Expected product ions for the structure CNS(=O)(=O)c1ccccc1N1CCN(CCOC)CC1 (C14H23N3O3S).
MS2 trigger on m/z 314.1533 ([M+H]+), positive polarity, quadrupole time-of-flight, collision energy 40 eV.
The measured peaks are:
160.100 <1.000> C10H12N2+; 136.022 <0.711> C7H6NS+; 162.038 <0.698> C9H8NS+; 145.076 <0.688>; 150.037 <0.621> C8H8NS+; 132.081 <0.502> C9H10N+; 203.064 <0.499> C11H11N2S+; 224.062 <0.446> C10H12N2O2S+; 159.092 <0.398> C10H11N2+; 102.091 <0.387> C5H12NO+; 189.049 <0.386> C10H9N2S+; 248.098 <0.328> C13H16N2OS+
